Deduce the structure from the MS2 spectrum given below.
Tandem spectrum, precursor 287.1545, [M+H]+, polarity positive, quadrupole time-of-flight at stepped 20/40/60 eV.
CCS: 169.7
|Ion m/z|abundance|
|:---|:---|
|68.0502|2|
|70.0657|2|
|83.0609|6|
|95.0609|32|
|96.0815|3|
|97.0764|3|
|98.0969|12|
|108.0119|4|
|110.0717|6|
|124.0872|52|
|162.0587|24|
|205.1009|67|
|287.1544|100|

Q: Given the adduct [M+H]+, what is the neutral mass? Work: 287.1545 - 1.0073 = 286.1472 Da.
Elemental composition C12H22N4O2S (+3.1 ppm, RDBE 4), picked from 20 formulas within 10 ppm.
Reading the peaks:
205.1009 C8H17N2O2S+, loss of C4H6N2
162.0587 C6H12NO2S+, loss of C6H11N3
124.0872 C6H10N3+, loss of C6H13NO2S
98.0969 C6H12N+, loss of C6H11N3O2S
95.0609 C5H7N2+, loss of C7H16N2O2S
Which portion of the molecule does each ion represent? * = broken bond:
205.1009 *CN(C)S(=O)(=O)N1CCCCCC1
162.0587 *S(=O)(=O)N1CCCCCC1
124.0872 *N(C)Cc1cnn(C)c1
98.0969 *N1CCCCCC1
The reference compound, CN(Cc1cnn(C)c1)S(=O)(=O)N1CCCCCC1, has the formula C12H22N4O2S.
